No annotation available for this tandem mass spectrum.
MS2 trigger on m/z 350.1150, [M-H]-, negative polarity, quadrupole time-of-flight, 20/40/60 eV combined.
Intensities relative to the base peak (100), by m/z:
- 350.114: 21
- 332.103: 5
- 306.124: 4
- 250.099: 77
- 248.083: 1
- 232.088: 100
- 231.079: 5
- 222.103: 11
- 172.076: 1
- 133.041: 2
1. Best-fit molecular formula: C19H17N3O4
2. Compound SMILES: Cc1ccc(-c2nc3ccccc3nc2O)c(NC(=O)CCC(=O)O)c1
